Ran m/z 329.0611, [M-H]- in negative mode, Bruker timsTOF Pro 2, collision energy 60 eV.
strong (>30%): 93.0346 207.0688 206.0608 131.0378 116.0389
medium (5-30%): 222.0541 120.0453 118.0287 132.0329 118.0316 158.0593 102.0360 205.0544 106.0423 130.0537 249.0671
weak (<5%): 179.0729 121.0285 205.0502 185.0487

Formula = C16H14N2O4S
Smiles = CS(=O)(=O)c1ccc(-c2noc(Cc3cccc(O)c3)n2)cc1
